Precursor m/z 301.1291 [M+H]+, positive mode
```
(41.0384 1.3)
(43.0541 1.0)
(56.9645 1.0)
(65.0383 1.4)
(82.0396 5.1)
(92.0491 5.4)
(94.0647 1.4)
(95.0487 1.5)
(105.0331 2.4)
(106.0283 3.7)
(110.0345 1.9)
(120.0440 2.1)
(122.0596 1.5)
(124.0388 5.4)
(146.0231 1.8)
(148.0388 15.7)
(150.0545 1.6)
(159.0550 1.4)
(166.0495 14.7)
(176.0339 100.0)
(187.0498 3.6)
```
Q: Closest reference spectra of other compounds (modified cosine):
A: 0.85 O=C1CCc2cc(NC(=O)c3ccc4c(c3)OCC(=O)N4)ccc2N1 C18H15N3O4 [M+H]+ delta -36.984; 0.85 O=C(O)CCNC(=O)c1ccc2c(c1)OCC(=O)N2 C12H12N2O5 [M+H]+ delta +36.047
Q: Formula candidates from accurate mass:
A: C15H24O2S2 (+0.2 ppm), C12H20ClF3N2O (+0.7 ppm), C15H16N4O3 (-1.4 ppm), C15H19ClF2N2 (+4.5 ppm), C10H19F3N4OS (-4.5 ppm); 19 CHNOPSFCl formulas within 5 ppm
Q: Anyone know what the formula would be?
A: C15H16N4O3
Q: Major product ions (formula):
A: 176.0339 C9H6NO3+, 148.0388 C8H6NO2+, 106.0283 C6H4NO+, 92.0491 C6H6N+, 82.0396 C3H4N3+
Q: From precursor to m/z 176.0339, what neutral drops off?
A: C6H11N3
Q: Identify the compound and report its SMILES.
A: CC(C)n1cc(NC(=O)c2ccc3c(c2)NC(=O)CO3)cn1
Q: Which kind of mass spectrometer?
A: Orbitrap ID-X
Q: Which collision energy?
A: NCE 60
